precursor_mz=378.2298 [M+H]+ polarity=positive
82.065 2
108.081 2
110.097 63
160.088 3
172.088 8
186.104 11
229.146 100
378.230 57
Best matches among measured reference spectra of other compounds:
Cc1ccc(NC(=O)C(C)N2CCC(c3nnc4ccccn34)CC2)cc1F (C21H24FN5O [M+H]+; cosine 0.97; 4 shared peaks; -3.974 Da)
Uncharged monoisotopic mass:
377.2216
Possible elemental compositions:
C16H32ClF4N3 (+1.2 ppm), C22H27N5O (+2.6 ppm), C17H27F4N5 (+6.0 ppm); 31 CHNOPSFCl formulas within 10 ppm
MolecularFormula:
C22H27N5O
Best-matching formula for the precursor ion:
C22H28N5O+
Major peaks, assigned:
229.146 C13H17N4+, 186.104 C11H12N3+, 172.088 C10H10N3+, 110.097 C7H12N+
What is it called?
N-(2,4-dimethylphenyl)-2-(4-{[1,2,4]triazolo[4,3-a]pyridin-3-yl}piperidin-1-yl)propanamide
Candidate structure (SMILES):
Cc1ccc(NC(=O)C(C)N2CCC(c3nnc4ccccn34)CC2)c(C)c1
Instrument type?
Bruker timsTOF Pro 2
Energy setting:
stepped 20/40/60 eV
CCS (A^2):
197.4
